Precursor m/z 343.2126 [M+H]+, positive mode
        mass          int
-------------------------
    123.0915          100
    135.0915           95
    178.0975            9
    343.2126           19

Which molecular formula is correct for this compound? C19H26N4O2. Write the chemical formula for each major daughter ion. 178.0975 C9H12N3O+; 135.0915 C8H11N2+; 123.0915 C7H11N2+. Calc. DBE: 9. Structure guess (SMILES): CCCCOc1ccc(NC(=O)NCc2cnn3c2CCCC3)cc1. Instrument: Orbitrap ID-X. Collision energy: NCE 30%.
